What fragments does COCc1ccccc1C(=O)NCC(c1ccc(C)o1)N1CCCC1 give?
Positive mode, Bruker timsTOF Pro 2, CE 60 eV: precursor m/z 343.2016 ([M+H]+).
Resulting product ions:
BIG PEAKS (>30%): 91.054 [C7H7+] 95.049 [C6H7O+] 119.049 [C8H7O+] 149.060 [C9H9O2+] | MID-SIZE PEAKS (5-30%): 77.039 [C6H5+] 79.055 [C6H7+] 90.047 [C7H6+] 103.055 [C8H7+] 118.042 [C8H6O+] 131.050 [C9H7O+] 134.060 [C8H8NO+] 146.061 [C9H8NO+] 152.063 153.070 168.082 180.082 [C13H10N+] 182.061 183.068 196.076 [C13H10NO+] 198.091 [C13H12NO+]
CCS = 183.6
